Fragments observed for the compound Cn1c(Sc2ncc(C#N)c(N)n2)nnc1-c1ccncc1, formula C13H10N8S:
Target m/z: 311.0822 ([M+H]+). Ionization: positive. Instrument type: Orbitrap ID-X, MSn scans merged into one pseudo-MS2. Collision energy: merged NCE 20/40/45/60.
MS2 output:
strong (>30%): 252.0993 311.0822 [C13H11N8S+]
medium (5-30%): 57.0447 78.0338 [C5H4N+] 79.0416 [C5H5N+] 105.0447 106.0400 [C5H4N3+] 120.0556 169.0510 196.0618 225.0885 238.0837
